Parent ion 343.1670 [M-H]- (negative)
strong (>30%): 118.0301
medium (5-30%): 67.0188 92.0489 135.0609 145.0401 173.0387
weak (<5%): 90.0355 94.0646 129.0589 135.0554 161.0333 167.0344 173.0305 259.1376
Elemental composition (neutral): C19H24N2O4. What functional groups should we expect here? amide, methoxy, benzene ring, furan. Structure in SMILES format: CCC(CC)(CNC(=O)c1cccc(NC(=O)c2ccco2)c1)OC. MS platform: Bruker timsTOF Pro 2. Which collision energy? 60 eV. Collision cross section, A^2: 192.5.
